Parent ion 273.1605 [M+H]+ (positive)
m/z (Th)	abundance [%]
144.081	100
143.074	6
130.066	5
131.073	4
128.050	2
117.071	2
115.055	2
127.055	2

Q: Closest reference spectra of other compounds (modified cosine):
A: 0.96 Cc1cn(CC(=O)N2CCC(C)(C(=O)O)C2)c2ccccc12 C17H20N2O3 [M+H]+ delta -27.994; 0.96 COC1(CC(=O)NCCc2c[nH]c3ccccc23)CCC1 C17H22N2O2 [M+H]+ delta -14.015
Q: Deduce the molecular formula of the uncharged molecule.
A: C16H20N2O2
Q: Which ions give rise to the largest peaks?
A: 144.081 C10H10N+; 143.074 C10H9N+; 131.073 C9H9N+; 130.066 C9H8N+
Q: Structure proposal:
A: c1ccc2cc(C)n(CC(=O)N3CCOC(C)C3)c2c1
Q: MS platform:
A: Bruker timsTOF Pro 2
Q: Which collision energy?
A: 40 eV
Q: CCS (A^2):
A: 163.3
